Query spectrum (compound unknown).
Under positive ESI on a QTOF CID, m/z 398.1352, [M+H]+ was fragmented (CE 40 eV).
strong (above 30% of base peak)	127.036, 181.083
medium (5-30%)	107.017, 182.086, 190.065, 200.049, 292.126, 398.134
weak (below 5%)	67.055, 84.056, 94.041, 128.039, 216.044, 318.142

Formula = C18H21F2N3O3S
Groups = amide; benzene ring; pyrazole; aryl fluoride
Smiles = CS(=O)(=O)CCn1ccc(NC(=O)C2(c3cc(F)cc(F)c3)CCCC2)n1
Name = 1-(3,5-difluorophenyl)-N-[1-(2-methanesulfonylethyl)-1H-pyrazol-3-yl]cyclopentane-1-carboxamide
